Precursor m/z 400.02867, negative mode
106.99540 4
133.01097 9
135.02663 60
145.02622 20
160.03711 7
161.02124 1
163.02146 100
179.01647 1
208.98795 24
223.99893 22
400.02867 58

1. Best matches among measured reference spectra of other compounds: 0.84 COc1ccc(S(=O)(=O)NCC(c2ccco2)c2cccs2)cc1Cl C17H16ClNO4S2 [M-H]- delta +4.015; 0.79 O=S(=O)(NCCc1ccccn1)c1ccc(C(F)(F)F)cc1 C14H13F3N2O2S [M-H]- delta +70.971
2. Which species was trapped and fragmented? [M-H]-
3. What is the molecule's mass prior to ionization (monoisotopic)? 401.0367
4. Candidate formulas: C17H9ClF5N3O (+1.3 ppm), C17H14F3NO3S2 (-1.9 ppm), C14H6F2N9O2P (+2.3 ppm); 109 CHNOPSFCl formulas within 5 ppm
5. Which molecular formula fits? C17H14F3NO3S2
6. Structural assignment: O=S(=O)(NCC(c1ccsc1)c1ccco1)c1cccc(C(F)(F)F)c1
7. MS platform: Orbitrap ID-X
8. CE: merged NCE 20/30/60
